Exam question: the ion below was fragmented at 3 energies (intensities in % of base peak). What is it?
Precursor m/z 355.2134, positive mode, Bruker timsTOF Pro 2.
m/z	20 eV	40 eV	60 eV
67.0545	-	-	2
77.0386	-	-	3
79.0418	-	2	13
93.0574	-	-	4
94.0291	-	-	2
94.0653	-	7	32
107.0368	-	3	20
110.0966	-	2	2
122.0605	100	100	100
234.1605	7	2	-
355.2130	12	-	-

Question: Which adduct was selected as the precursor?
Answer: [M+H]+
Question: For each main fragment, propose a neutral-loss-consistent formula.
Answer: 122.0605 C7H8NO+; 94.0653 C6H8N+; 79.0418 C5H5N+
Question: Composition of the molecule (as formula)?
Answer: C20H26N4O2
Question: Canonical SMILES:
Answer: CCc1[nH]ccc1C(=O)N1CC2CCCC2(c2nc(CC3CC3)no2)C1
